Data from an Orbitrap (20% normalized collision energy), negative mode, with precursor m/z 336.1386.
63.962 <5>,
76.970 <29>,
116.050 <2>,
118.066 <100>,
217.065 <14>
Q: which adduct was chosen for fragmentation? [M-H]-
Composition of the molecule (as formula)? C16H23N3O3S
Structure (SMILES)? CS(=O)(=O)NCC1CCCCN1C(=O)N1CCc2ccccc21
